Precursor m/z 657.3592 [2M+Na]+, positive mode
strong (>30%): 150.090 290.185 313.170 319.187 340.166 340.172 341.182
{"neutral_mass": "317.1852", "formula": "C16H23N5O2", "smiles": "O(C)C1CC(COC)N(Cc2cn(Cc3cccnc3)nn2)C1", "name": "3-[(4-{[(2S,4R)-4-methoxy-2-(methoxymethyl)pyrrolidin-1-yl]methyl}-1H-1,2,3-triazol-1-yl)methyl]pyridine", "instrument": "Bruker timsTOF Pro 2", "collision_energy": "60 eV", "ccs": "237.8"}
